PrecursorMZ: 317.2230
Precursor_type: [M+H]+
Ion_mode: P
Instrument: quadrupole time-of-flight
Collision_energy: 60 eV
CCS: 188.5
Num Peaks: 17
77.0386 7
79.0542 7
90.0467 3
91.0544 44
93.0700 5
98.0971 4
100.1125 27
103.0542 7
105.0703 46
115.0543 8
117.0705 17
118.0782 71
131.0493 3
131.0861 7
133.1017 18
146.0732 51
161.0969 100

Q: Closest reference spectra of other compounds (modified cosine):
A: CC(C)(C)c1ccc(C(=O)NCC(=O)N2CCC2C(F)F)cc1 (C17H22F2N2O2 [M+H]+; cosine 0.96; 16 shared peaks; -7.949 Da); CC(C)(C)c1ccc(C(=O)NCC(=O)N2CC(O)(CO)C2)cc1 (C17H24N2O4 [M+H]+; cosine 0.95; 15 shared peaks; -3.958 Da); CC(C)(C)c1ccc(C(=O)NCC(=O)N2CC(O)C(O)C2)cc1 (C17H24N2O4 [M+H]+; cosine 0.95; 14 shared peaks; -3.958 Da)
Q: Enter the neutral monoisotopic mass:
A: 316.2151
Q: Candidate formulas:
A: C12H28N8S (-0.1 ppm), C19H28N2O2 (+2.0 ppm), C18H33ClO2 (-3.7 ppm), C14H29ClN6 (+4.7 ppm), C17H27F3N2 (+9.8 ppm); 12 CHNOPSFCl formulas within 10 ppm
Q: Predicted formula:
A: C19H28N2O2
Q: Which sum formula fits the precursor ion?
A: C19H29N2O2+
Q: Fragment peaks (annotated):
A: 161.0969 C11H13O+; 146.0732 C10H10O+; 118.0782 C9H10+
Q: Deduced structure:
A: CC(C)(C)c1ccc(C(=O)NCC(=O)N2CCCCCC2)cc1
